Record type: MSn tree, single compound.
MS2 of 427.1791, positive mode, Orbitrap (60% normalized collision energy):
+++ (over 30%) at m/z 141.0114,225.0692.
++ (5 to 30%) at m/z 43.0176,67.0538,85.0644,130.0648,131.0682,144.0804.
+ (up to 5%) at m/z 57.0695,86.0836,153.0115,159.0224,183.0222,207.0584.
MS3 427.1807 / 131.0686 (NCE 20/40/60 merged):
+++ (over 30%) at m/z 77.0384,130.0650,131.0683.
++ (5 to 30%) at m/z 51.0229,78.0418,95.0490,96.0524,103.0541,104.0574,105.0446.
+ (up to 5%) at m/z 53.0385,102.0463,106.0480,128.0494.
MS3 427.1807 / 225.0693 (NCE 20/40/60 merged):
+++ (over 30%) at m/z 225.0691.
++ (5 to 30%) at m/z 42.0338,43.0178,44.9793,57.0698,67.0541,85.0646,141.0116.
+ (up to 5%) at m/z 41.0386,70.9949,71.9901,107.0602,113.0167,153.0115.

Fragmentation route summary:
C22H27N4O3S+, minus C12H14N2O gives C10H13N2O2S+
1. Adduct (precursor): [M+H]+
2. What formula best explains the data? C22H26N4O3S
3. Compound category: Organoheterocyclic compounds > Indoles and derivatives > Indoles
4. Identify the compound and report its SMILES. CC(=O)N(CC1CCCO1)c1nc(C)c(C(=O)NCCc2c[nH]c3ccccc23)s1
